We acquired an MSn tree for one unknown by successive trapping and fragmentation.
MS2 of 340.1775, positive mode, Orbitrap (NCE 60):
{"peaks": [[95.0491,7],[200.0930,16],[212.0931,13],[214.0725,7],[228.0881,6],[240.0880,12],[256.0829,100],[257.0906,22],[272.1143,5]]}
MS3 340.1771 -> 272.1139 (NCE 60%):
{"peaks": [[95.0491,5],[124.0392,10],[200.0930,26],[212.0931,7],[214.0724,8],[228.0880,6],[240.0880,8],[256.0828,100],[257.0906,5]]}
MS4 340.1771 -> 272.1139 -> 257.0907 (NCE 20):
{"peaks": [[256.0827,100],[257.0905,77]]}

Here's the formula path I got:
C18H22N5O2+ -(C5H8)-> C13H14N5O2+ -(CH3)-> C12H11N5O2+
1. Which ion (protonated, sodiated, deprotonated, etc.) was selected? [M+H]+
2. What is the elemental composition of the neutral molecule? C18H21N5O2
3. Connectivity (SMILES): c1(Nc2ncnc3c2ncn3C)ccc(OC)c(OC2CCCC2)c1
